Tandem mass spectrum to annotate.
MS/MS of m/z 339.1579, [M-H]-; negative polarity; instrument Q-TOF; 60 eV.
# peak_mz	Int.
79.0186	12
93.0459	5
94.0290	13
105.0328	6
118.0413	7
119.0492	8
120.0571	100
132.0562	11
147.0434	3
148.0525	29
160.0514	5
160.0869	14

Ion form [M-H]-; neutral M computed as 339.1579 + 1.0073 = 340.1652.
47 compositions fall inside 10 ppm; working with C17H20N6O2 (+1.2 ppm; RDBE 11).
Product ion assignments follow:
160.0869 C9H10N3-, loss of C8H9N3O2
148.0525 C7H6N3O-, loss of C10H13N3O
132.0562 C7H6N3-, loss of C10H13N3O2
120.0571 C6H6N3-, loss of C11H13N3O2
118.0413 C6H4N3-, loss of C11H15N3O2
Likely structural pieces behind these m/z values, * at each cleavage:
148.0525 *Cc1nnc(-c2ccco2)[nH]1
This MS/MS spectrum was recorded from CC(C)Nc1ncccc1C(=O)NCCc1nnc(-c2ccco2)[nH]1, which has the formula C17H20N6O2.
